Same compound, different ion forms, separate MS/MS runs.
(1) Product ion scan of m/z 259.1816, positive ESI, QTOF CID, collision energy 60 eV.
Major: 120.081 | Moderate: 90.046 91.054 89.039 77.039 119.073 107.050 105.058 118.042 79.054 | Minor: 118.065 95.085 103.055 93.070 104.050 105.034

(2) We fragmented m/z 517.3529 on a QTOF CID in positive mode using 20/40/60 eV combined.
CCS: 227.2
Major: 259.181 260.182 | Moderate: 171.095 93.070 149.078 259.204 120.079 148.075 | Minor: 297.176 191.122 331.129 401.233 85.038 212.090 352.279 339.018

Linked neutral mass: 258.1743 from 259.1816 as [M+H]+, 258.1728 from 517.3529 as [2M+H]+
- What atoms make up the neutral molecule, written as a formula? C16H22N2O
- Fragment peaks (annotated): from the [2M+H]+ precursor, 259.181 C16H23N2O+, 148.075 C9H10NO+, 120.079 C8H10N+, 93.070 C7H9+
- Proposed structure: CNC(=O)c1ccc(CNC23CCCCC2C3)cc1
